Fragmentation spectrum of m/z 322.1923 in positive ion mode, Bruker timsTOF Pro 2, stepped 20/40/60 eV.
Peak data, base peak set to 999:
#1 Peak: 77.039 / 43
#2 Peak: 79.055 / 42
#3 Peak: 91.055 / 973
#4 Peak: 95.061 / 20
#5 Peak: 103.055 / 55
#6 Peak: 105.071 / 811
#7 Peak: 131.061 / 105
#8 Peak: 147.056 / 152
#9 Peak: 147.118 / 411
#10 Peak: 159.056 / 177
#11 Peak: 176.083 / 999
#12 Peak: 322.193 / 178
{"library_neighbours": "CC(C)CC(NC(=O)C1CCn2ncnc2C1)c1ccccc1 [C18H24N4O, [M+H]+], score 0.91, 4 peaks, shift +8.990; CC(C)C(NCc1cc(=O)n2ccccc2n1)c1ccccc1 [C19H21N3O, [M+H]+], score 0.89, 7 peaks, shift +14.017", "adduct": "[M+H]+", "formula": "C20H23N3O", "fragments": "176.083 C9H10N3O+, 105.071 C8H9+, 91.055 C7H7+", "diagnostic_ions": "91.055 = benzyl/tropylium, 77.039 = phenyl", "name": "2-{[(2,2-dimethyl-1-phenylpropyl)amino]methyl}-4H-pyrido[1,2-a]pyrimidin-4-one", "smiles": "CC(C)(C)C(NCc1cc(=O)n2ccccc2n1)c1ccccc1"}
